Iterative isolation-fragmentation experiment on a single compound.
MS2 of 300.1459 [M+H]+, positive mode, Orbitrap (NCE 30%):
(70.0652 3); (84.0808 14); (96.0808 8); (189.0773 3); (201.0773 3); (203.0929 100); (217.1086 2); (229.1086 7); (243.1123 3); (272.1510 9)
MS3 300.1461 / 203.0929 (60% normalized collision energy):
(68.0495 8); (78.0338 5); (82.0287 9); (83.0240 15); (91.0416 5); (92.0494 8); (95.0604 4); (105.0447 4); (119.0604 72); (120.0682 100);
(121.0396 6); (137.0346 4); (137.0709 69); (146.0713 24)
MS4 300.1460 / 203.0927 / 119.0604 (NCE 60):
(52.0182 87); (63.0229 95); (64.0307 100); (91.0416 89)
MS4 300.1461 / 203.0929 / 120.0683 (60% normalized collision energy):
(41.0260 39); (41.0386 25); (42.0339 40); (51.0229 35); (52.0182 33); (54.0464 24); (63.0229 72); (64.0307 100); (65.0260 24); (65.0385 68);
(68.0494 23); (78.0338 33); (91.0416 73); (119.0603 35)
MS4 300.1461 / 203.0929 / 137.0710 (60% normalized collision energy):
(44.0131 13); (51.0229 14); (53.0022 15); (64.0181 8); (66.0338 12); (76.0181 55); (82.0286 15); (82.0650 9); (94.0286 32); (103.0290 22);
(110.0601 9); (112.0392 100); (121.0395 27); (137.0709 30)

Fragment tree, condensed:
C15H18N5O2+, minus C5H7NO gives C10H11N4O+, minus C3H4N2O gives C7H7N2+
C15H18N5O2+, minus C5H7NO gives C10H11N4O+, minus C3H3N2O gives C7H8N2+
C15H18N5O2+, minus C5H7NO gives C10H11N4O+, minus C3H2N2 gives C7H9N2O+
Formula: C15H17N5O2
Smiles: Cc1noc(-c2ccc(N3CCN(C4CC4)C(=O)C3)nc2)n1
